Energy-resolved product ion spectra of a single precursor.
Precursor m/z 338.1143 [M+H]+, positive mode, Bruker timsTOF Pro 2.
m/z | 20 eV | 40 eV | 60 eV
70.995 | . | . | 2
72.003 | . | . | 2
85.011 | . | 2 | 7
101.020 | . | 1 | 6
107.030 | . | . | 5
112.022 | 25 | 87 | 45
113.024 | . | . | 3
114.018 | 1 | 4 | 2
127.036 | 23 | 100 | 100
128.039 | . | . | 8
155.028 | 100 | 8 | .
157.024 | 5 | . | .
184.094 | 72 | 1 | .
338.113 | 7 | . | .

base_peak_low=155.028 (C6H7N2OS+); base_peak_high=127.036 (C7H5F2+)
1. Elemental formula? C16H17F2N3OS
2. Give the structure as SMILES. Cc1cnc(CNC(=O)N(Cc2ccc(F)cc2F)C2CC2)s1
